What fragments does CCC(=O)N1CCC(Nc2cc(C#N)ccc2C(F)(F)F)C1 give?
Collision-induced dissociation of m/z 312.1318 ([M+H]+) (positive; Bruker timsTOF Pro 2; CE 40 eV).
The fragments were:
**>30%** 188.063, 70.065 [C4H8N+]
**5-30%** 208.069, 236.100, 216.094, 191.043
**<5%** 160.043 [C9H5FN2+], 161.051 [C9H6FN2+]
CCS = 172.0
